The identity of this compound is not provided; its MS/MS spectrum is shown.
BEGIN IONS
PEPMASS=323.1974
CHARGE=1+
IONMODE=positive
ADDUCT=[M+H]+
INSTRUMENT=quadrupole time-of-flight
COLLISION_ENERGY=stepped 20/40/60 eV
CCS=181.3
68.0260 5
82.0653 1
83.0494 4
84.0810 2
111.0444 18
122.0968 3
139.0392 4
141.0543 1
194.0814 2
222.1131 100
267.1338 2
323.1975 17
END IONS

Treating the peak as [M+H]+ leaves a neutral of 323.1974 - 1.0073 = 322.1901 Da.
Only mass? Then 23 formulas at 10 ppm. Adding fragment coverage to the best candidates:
C17H26N2O4 +2.7 ppm, 98%
C15H28F2N2OS +3.4 ppm, 85%
C12H27ClN6O2 +5.3 ppm, 82%
C11H27N6O3P +5.9 ppm, 96%
C10H23FN8O3 +7.5 ppm, 95%
Coverage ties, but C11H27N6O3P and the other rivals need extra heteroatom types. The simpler C17H26N2O4 is right (+2.7 ppm; RDBE 6).
Fragments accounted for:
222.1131 C12H16NO3+, loss of C5H11NO
139.0392 C7H7O3+, loss of C10H20N2O
111.0444 C6H7O2+, loss of C11H20N2O2
83.0494 C5H7O+, loss of C12H20N2O3
68.0260 C4H4O+, loss of C13H23N2O3
Cleaved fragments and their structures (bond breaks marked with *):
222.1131 *C1CCCCN1Cc1cc(=O)c(OC)co1
139.0392 *Cc1cc(=O)c(OC)co1
111.0444 *Cc1cc(=O)c(*)co1
The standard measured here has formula C17H26N2O4 and structure C1CCN(Cc2cc(=O)c(OC)co2)C(C(=O)NC(C)(C)C)C1.
Without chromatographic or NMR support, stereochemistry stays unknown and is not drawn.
